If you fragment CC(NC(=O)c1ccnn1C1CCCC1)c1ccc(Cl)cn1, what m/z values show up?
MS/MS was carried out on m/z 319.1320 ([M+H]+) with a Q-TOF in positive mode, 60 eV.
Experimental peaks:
140.027|51 (C7H7ClN+)
114.011|2 (C5H5ClN+)
111.995|24 (C5H3ClN+)
104.050|13 (C7H6N+)
95.025|100 (C4H3N2O+)
78.035|4 (C5H4N+)
77.040|5
76.019|4 (C5H2N+)
